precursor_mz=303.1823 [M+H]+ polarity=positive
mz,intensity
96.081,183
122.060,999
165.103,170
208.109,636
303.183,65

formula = C16H22N4O2
fragments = 208.109 C10H14N3O2+, 165.103 C9H13N2O+, 122.060 C7H8NO+, 96.081 C6H10N+
groups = amide
smiles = Cc1nnc(CC2CCC(NC(=O)c3ccc(C)n3C)C2)o1
name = 1,5-dimethyl-N-[(1S,3R)-3-[(5-methyl-1,3,4-oxadiazol-2-yl)methyl]cyclopentyl]-1H-pyrrole-2-carboxamide
instrument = Bruker timsTOF Pro 2
collision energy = 20 eV
ccs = 169.5
